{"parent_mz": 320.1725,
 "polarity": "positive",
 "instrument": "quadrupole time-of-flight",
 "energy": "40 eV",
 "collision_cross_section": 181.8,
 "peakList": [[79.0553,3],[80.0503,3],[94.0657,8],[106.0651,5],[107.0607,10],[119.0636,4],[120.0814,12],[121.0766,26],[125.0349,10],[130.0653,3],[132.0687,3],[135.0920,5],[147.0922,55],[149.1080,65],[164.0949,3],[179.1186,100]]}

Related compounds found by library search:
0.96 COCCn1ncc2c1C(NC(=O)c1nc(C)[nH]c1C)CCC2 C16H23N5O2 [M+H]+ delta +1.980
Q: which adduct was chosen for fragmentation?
[M+H]+
Empirical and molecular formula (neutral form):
C15H21N5O3
Fragment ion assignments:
179.1186 C10H15N2O+, 149.1080 C9H13N2+, 147.0922 C9H11N2+, 121.0766 C7H9N2+, 120.0814 C8H10N+
Loss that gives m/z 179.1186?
C5H7N3O2
What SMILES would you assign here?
COCCn1ncc2c1C(NC(=O)c1cn(C)c(=O)[nH]1)CCC2
